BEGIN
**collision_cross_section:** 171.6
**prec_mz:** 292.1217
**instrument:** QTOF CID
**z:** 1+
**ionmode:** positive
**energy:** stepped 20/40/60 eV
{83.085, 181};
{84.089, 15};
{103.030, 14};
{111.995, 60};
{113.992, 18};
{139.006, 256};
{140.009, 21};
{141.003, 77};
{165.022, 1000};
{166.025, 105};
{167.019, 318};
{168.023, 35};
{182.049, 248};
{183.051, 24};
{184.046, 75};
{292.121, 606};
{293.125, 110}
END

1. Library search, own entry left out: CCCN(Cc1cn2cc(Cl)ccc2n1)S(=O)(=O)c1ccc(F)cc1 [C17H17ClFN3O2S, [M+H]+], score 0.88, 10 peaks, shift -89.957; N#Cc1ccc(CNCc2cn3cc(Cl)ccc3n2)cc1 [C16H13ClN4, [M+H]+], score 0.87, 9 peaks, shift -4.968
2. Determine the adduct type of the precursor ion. [M+H]+
3. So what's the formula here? C15H18ClN3O
4. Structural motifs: amide, pyridine, imidazole, aryl chloride
5. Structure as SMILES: O=C(NCc1cn2cc(Cl)ccc2n1)C1CCCCC1
